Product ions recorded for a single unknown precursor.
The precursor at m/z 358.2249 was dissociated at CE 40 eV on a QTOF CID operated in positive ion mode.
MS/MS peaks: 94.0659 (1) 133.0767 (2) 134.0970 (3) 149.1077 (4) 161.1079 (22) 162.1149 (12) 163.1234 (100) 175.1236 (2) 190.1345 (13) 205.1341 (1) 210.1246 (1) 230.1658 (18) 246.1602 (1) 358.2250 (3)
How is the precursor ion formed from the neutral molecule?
[M+H]+
Formula:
C19H27N5O2
What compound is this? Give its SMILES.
CCn1cc(OC2CN(Cc3ccc(N4CCCC4)nc3)CC2O)cn1
Common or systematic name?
(3R,4R)-4-[(1-ethyl-1H-pyrazol-4-yl)oxy]-1-{[6-(pyrrolidin-1-yl)pyridin-3-yl]methyl}pyrrolidin-3-ol
